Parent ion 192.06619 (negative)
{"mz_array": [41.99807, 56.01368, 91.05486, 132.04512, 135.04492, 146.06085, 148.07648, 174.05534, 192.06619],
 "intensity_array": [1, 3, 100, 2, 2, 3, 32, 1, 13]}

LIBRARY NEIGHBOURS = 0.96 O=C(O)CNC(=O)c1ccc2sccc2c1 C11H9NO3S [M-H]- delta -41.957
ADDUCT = [M-H]-
CANDIDATE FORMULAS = C8H13F2NS (-1.1 ppm), C10H11NO3 (-2.2 ppm), C5H12ClN5O (+2.2 ppm)
FORMULA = C10H11NO3
FRAGMENTS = 148.07648 C9H10NO-, 91.05486 C7H7-, 56.01368 C2H2NO-
NEUTRAL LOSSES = CO2 (carbon dioxide) to 148.07648
RDBE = 6
SMILES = C(=O)(O)CNC(=O)c1ccccc1C
NAME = 2-Methylhippuric acid
INSTRUMENT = Orbitrap ID-X
COLLISION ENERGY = NCE 30%
